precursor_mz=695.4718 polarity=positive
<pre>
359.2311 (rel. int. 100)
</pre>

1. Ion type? [2M+Na]+
2. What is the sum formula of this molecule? C19H32N2O3
3. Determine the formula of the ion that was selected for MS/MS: C38H64N4NaO6+
4. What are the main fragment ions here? 359.2311 C19H32N2NaO3+
5. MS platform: Bruker timsTOF Pro 2
6. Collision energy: 20/40/60 eV combined
7. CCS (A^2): 265.9
